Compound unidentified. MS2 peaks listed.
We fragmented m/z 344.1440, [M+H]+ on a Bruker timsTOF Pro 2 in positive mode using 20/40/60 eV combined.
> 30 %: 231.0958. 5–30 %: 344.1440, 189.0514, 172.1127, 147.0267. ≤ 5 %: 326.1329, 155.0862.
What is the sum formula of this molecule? C18H21N3O2S
Compound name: 2-acetamido-N-[4-(5,6,7,8-tetrahydronaphthalen-2-yl)-1,3-thiazol-2-yl]propanamide
Proposed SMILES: CC(=O)NC(C)C(=O)Nc1nc(-c2ccc3c(c2)CCCC3)cs1
